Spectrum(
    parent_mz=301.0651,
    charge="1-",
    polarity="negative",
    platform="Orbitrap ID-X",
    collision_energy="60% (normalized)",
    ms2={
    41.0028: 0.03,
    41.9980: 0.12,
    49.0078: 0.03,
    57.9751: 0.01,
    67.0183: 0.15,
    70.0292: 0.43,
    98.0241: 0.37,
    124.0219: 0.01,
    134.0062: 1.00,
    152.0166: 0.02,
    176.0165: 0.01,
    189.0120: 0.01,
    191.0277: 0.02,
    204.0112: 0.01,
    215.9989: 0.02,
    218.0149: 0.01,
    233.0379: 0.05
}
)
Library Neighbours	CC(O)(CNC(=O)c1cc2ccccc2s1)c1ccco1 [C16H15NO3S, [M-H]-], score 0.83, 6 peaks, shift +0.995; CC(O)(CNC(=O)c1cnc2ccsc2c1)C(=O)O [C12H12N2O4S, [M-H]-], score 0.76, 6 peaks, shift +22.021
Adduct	[M-H]-
Candidate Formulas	C15H14N2O3S (-0.5 ppm), C10H21Cl2N2O2P (+2.0 ppm), C8H14N8OS2 (-2.7 ppm), C17H15ClO3 (+4.6 ppm); 30 CHNOPSFCl formulas within 5 ppm
Formula	C15H14N2O3S
Fragments	233.0379 C11H9N2O2S-; 98.0241 C4H4NO2-; 70.0292 C3H4NO-; 67.0183 C4H3O-; 41.9980 CNO-
Diagnostic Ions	41.9980 = cyanate
Smiles	n1csc2cc(C(=O)NCC(C)(O)c3ccco3)ccc12
